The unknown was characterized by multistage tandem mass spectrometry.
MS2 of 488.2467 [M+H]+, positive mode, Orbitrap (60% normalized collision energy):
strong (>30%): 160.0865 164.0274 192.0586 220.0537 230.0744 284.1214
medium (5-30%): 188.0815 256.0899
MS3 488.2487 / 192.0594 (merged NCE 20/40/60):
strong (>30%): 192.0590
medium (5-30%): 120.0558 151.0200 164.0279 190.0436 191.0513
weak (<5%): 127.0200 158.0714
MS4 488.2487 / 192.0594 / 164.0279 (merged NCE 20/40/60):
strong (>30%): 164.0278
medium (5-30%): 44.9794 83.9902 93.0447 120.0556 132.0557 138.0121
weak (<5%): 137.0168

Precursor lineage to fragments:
C28H34N5OS+, minus C19H24N2O gives C9H10N3S+, minus C2H4 gives C7H6N3S+
{"formula": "C28H33N5OS", "smiles": "Cc1ccc(Sc2nccnc2N2CCCC(C(=O)N3CCN(c4cccc(C)c4)CC3)C2)cc1", "name": "2-{3-[4-(3-METHYLPHENYL)PIPERAZINE-1-CARBONYL]PIPERIDIN-1-YL}-3-[(4-METHYLPHENYL)SULFANYL]PYRAZINE"}
